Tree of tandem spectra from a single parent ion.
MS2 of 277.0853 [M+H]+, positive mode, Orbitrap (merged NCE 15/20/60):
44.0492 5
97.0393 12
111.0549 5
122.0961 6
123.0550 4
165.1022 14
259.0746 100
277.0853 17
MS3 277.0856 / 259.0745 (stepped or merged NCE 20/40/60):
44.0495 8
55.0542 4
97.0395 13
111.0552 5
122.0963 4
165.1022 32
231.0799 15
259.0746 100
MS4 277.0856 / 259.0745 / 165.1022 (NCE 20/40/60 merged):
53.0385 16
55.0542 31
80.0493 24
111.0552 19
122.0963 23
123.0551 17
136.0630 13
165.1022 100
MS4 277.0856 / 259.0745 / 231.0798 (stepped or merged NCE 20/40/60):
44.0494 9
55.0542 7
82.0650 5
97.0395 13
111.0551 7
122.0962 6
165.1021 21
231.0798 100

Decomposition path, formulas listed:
C10H17N2O5S+, minus H2O gives C10H15N2O4S+, minus CH2O3S gives C9H13N2O+
C10H17N2O5S+, minus H2O gives C10H15N2O4S+, minus CO gives C9H15N2O3S+
Deduce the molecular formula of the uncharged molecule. C10H16N2O5S. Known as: Biotin sulfone. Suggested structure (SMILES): O=C(O)CCCCC1C2NC(=O)NC2CS1(=O)=O.
